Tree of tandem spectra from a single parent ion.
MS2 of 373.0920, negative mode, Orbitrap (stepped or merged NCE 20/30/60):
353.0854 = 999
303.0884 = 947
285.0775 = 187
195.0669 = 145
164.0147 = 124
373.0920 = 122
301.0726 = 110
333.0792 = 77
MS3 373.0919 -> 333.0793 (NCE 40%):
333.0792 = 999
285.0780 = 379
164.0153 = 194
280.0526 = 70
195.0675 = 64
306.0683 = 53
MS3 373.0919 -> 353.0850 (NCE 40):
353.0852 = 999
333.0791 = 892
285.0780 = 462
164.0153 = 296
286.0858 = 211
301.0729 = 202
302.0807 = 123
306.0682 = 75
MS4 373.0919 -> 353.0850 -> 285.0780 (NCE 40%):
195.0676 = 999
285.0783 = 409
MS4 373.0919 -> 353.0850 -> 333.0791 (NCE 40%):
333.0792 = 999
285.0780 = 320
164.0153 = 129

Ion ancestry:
C18H12F3N4O2- -(F2H2)-> C18H10FN4O2-
C18H12F3N4O2- -(FH)-> C18H11F2N4O2- -(CH2F2O)-> C17H9N4O-
C18H12F3N4O2- -(FH)-> C18H11F2N4O2- -(FH)-> C18H10FN4O2-
What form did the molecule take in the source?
[M-H]-
Molecular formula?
C18H13F3N4O2
Q: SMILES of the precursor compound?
O=C(Nc1ccc(OC(F)F)cc1F)c1cccc(Nc2ncccn2)c1
